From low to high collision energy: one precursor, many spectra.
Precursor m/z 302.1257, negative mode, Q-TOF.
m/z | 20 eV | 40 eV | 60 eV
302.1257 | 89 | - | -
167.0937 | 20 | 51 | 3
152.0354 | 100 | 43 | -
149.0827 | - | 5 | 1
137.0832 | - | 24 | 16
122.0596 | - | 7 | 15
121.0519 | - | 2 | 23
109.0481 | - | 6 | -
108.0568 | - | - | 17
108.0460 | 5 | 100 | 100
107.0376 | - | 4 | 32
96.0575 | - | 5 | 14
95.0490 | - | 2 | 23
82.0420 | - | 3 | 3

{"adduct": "[M-H]-", "formula": "C14H17N5O3", "smiles": "Cc1n[nH]c(C2CN(C(=O)c3cncc(C)c3O)CCO2)n1"}
